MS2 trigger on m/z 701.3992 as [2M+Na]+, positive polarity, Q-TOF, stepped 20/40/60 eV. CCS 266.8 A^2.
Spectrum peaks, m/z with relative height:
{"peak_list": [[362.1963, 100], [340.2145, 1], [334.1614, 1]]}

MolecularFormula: C19H25N5O
Q: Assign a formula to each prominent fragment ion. 362.1963 C19H25N5NaO+
IHD? 10
